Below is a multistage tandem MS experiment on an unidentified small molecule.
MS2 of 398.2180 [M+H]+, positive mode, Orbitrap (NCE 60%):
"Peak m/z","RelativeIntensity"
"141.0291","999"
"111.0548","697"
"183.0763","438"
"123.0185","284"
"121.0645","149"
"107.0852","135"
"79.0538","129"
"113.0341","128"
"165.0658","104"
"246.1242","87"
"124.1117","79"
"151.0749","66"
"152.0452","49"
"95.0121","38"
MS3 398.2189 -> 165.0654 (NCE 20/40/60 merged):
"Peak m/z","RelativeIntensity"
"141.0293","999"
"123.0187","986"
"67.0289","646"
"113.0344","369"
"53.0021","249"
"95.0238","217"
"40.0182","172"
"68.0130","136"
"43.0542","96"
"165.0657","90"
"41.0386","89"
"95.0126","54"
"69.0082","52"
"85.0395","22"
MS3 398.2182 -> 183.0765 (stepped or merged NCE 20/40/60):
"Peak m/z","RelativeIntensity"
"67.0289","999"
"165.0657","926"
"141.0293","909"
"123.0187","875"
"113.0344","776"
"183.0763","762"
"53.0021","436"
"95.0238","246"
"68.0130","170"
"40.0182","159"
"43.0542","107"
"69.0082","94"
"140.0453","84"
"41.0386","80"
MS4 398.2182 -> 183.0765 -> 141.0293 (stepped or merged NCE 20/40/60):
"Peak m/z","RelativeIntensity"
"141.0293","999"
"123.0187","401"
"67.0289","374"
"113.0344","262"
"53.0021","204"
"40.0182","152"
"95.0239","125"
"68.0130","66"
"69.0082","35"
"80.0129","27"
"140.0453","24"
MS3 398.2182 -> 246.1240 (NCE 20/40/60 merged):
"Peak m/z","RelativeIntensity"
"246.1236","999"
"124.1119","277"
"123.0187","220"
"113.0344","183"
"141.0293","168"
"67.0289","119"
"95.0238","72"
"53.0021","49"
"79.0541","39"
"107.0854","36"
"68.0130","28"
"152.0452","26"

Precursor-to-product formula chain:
C21H28N5O3+ -(C13H19N3O)-> C8H9N2O2+
C21H28N5O3+ -(C8H12N2O)-> C13H16N3O2+
Elemental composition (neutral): C21H27N5O3
What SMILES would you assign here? Cc1cnc(OCC23CCCC2CN(C(=O)c2ccc(=O)n(C(C)C)n2)C3)nc1
